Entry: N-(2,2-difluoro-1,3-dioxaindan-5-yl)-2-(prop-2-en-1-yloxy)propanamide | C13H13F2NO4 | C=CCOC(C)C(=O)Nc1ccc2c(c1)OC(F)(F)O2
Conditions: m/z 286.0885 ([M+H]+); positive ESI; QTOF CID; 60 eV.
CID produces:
77.0396:100 79.0435:29 91.0548:38 104.0504:51 106.0664:37 116.0503:26 130.0655:76[C9H8N+] 210.0361:23
